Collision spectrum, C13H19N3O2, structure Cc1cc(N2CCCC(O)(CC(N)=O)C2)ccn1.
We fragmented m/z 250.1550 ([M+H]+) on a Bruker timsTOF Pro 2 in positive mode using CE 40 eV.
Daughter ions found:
[
121.077, 50
135.092, 115
163.087, 64
163.123, 47
191.119, 1000
]
